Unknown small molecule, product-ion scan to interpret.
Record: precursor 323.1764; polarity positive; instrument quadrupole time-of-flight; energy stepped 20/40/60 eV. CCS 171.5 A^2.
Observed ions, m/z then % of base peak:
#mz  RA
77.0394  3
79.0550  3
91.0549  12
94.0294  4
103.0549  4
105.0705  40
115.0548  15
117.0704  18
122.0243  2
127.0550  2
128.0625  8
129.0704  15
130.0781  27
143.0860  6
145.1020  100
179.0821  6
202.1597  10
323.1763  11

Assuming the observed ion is [M+H]+, M is 323.1764 - 1.0073 = 322.1691 Da.
Elemental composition C20H22N2O2 (+3.1 ppm, RDBE 11), picked from 28 formulas within 10 ppm.
Annotated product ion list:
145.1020 C11H13+, loss of C9H10N2O2
130.0781 C10H10+, loss of C10H13N2O2
129.0704 C10H9+, loss of C10H14N2O2
117.0704 C9H9+, loss of C11H14N2O2
115.0548 C9H7+, loss of C11H16N2O2
105.0705 C8H9+, loss of C12H14N2O2
91.0549 C7H7+, loss of C13H16N2O2; benzyl/tropylium
Cleaved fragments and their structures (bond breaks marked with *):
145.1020 *C1CC(c2ccccc2C)C1
130.0781 *c1ccccc1C1CC(*)C1
129.0704 *c1ccccc1C1CC(*)C1
105.0705 *C(*)c1ccccc1C
Taken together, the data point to Cc1ccccc1C1CC(N(C(=O)c2ncccc2O)C2CC2)C1 (C20H22N2O2).
